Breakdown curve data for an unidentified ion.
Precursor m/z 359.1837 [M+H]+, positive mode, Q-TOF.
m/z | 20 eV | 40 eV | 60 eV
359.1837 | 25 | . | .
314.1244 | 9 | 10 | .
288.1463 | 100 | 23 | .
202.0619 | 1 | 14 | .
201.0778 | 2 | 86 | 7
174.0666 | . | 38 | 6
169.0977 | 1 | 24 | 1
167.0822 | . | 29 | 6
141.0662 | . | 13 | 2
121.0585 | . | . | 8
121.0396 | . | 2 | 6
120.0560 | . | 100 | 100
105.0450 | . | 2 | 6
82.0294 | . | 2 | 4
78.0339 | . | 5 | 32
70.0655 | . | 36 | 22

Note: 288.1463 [C14H18N5O2+] is the top peak at low CE, replaced by 120.0560 [C6H6N3+] once the energy is high.
Elemental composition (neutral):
C17H22N6O3
Structure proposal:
c1(-c2noc(CCC(=O)NC3CCN(C(=O)NCC)C3)n2)ccccn1
